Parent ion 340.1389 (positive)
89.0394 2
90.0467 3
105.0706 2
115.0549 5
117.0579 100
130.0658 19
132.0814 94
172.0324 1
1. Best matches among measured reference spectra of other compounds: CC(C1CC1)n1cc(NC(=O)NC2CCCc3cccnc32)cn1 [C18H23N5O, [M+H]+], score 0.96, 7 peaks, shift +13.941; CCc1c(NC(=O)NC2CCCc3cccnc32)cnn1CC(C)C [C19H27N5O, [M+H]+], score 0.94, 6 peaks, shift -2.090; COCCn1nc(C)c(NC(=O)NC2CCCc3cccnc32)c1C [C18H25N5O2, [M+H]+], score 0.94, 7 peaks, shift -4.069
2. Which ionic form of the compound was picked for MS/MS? [M+H]+
3. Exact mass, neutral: 339.1307
4. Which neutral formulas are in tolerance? C13H21F3N3O2P (-2.1 ppm), C15H16F3N5O (+2.7 ppm), C15H24F3NS2 (+4.1 ppm), C16H25Cl2F2N (-4.7 ppm), C14H20F3NO5 (+6.7 ppm); 48 CHNOPSFCl formulas within 10 ppm
5. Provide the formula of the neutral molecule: C15H16F3N5O
6. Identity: 3-[1-methyl-3-(trifluoromethyl)-1H-pyrazol-4-yl]-1-[(8S)-5,6,7,8-tetrahydroquinolin-8-yl]urea
7. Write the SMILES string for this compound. Cn1cc(NC(=O)NC2CCCc3cccnc32)c(C(F)(F)F)n1
8. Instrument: Bruker timsTOF Pro 2
9. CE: 60 eV
10. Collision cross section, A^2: 171.1
